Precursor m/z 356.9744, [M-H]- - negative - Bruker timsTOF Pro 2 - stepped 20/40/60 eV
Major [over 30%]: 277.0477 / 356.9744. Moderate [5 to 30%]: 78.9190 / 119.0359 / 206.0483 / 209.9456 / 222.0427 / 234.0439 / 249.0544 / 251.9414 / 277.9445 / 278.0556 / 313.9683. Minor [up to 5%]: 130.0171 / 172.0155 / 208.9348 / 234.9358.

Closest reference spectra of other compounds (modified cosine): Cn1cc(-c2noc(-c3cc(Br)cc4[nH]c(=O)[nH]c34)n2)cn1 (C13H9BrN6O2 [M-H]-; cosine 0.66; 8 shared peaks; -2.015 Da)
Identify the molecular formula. C13H7BrN6O2
Identity: 6-bromo-4-[3-(pyrazin-2-yl)-1,2,4-oxadiazol-5-yl]-2,3-dihydro-1H-1,3-benzodiazol-2-one
Candidate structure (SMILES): O=c1[nH]c2cc(Br)cc(-c3nc(-c4cnccn4)no3)c2[nH]1
